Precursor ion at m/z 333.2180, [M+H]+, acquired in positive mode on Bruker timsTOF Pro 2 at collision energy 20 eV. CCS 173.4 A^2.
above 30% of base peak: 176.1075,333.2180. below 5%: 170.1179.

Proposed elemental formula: C19H28N2O3
Which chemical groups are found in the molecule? amide; aniline nitrogen; benzene ring; morpholine
Which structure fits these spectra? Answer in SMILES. CC1OCCCC1C(=O)N(C)Cc1ccccc1N1CCOCC1
